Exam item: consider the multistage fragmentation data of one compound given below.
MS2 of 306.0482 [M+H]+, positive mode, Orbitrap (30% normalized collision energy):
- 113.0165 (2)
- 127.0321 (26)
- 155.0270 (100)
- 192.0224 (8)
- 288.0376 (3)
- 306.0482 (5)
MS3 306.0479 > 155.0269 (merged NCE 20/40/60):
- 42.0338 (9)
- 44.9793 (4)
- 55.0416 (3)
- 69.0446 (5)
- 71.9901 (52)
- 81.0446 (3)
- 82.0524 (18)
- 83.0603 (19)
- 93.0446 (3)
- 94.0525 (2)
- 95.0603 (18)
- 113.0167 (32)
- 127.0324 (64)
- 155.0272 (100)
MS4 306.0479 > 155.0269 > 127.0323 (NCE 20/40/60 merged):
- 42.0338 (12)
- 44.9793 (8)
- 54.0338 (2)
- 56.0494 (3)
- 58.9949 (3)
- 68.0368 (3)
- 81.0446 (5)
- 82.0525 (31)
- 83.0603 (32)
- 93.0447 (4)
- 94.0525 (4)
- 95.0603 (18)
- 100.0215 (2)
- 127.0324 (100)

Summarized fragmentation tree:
C12H12N5OS2+ -(C6H5N3S)-> C6H7N2OS+ -(CO)-> C5H7N2S+
formula	C12H11N5OS2
name	N-(2,1,3-benzothiadiazol-4-yl)-2-[(1-methyl-1H-imidazol-2-yl)sulfanyl]acetamide
smiles	Cn1ccnc1SCC(=O)Nc1cccc2nsnc12
